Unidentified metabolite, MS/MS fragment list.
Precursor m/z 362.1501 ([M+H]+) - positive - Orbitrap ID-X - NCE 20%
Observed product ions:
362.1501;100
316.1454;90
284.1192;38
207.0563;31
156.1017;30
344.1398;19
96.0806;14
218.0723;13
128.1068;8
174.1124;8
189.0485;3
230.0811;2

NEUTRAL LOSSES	H2O (water) to 344.1398; CH2O2 (formic acid (or H2O + CO)) to 316.1454
FORMULA	C18H20FN3O4
SMILES	COCC1(C(=O)O)CCN(C(=O)c2cc(-c3ccc(F)cc3)n[nH]2)CC1
